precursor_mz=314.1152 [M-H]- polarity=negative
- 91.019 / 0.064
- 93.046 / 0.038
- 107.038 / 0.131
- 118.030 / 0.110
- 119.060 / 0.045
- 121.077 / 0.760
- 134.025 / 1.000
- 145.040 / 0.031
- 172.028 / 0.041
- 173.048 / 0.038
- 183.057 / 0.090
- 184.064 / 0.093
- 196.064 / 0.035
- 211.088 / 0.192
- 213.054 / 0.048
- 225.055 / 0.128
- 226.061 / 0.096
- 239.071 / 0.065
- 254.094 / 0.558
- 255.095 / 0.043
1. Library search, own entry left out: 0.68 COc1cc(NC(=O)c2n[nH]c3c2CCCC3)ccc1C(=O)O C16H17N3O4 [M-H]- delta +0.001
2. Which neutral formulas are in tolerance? C16H17N3O4 (+1.8 ppm), C12H24F2NO2PS (-2.8 ppm), C13H21ClF3NO2 (+3.8 ppm), C10H19F2N3O6 (-5.4 ppm), C15H20F2NO2P (+7.9 ppm); 43 CHNOPSFCl formulas within 10 ppm
3. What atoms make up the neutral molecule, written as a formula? C16H17N3O4
4. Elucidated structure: COc1cc(NC(=O)c2cnc3n2CCCC3)ccc1C(=O)O
5. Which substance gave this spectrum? 4-{5H,6H,7H,8H-imidazo[1,2-a]pyridine-3-amido}-2-methoxybenzoic acid
6. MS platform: Bruker timsTOF Pro 2
7. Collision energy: 60 eV
8. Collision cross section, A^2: 179.5
